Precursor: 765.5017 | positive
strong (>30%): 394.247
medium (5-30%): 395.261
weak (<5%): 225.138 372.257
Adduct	[2M+Na]+
Formula	C22H33N3O2
Groups	methoxy; tertiary amine; urea; benzene ring; pyrrolidine
Smiles	COC1CCC(CNC(=O)N2CC3CCN(Cc4ccccc4)C3C2)CC1
Instrument	Bruker timsTOF Pro 2
Collision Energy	40 eV
Ccs	276.3
